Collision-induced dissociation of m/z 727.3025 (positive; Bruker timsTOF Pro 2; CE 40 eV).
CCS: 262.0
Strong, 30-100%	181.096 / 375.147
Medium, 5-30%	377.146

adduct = [2M+Na]+
neutral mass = 352.1569
formula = C16H24N4O3S
precursor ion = C32H48N8NaO6S2+
fragments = 181.096 C7H14N2NaO2+
rdbe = 7
smiles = COC(=O)N1CCCN(C(=O)Nc2nc3c(s2)CCCCC3)CC1
